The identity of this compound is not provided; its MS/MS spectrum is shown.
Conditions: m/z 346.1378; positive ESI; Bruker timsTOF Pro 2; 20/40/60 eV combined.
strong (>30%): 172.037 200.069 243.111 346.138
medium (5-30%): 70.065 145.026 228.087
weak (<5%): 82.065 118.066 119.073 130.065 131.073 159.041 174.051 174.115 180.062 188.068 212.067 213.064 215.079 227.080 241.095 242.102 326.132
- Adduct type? [M+H]+
- How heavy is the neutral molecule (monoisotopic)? 345.1300
- Assign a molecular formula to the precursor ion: C15H19F3N3O3+
- Looking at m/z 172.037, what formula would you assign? C8H5F3N+
- Composition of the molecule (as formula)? C15H18F3N3O3
- Functional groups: carboxylic acid, amide, tertiary amine, aniline nitrogen, benzene ring, piperazine, trifluoromethyl
- Output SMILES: c1cc(N2CCN(CC(=O)NCC(=O)O)CC2)ccc1C(F)(F)F
